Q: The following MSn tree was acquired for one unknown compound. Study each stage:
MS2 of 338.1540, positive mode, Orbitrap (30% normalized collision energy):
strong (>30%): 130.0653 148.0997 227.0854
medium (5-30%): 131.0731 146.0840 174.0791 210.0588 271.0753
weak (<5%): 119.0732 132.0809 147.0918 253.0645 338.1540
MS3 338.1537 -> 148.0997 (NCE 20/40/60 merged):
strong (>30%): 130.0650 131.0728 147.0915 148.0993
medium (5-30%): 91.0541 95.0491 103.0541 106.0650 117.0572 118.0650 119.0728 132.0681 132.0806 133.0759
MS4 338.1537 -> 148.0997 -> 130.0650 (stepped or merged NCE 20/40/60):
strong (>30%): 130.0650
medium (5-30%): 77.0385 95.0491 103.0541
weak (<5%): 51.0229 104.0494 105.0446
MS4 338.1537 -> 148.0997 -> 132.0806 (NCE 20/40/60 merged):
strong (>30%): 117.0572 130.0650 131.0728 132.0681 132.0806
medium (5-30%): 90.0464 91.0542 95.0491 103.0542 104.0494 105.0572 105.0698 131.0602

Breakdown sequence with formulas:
C16H24N3O3S+ -(C7H12NO3S)-> C9H12N2+ -(H4N)-> C9H8N+
C16H24N3O3S+ -(C7H12NO3S)-> C9H12N2+ -(H2N)-> C9H10N+
1. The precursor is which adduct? [M+H]+
2. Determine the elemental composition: C16H23N3O3S
3. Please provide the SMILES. CS(=O)(=O)Nc1cccc2c1CCN(C(=O)NCC1CCC1)C2
4. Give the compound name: N-(cyclobutylmethyl)-5-methanesulfonamido-1,2,3,4-tetrahydroisoquinoline-2-carboxamide
